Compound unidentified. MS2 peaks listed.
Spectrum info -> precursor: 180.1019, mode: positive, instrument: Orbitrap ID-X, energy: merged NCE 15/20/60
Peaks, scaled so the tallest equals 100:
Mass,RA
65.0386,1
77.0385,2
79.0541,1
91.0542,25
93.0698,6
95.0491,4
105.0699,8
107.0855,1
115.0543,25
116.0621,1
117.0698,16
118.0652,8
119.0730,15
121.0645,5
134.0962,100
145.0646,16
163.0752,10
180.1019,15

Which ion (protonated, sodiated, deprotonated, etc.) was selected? [M+H]+
Losses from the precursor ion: CH2O2 (formic acid (or H2O + CO)) to 134.0962
Which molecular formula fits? C10H13NO2
SMILES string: c1(C)ccccc1CC(N)C(=O)O
